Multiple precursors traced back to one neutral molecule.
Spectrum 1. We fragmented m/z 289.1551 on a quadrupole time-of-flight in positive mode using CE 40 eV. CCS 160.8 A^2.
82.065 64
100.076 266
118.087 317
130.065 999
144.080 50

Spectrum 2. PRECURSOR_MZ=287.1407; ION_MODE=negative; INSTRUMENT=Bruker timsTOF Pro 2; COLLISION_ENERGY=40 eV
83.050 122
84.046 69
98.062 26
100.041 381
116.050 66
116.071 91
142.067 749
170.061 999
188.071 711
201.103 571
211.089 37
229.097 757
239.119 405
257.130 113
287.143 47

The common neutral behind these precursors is 288.1478 from 289.1551 as [M+H]+; 288.1480 from 287.1407 as [M-H]-.
Q: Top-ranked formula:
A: C16H20N2O3
Q: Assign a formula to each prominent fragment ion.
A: from the [M-H]- precursor, 239.119 C15H15N2O-, 229.097 C13H13N2O2-, 201.103 C12H13N2O-, 170.061 C11H8NO-, 142.067 C10H8N-
Q: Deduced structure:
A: O=C(CCc1ccc2[nH]ccc2c1)N1CC(O)CC1CO
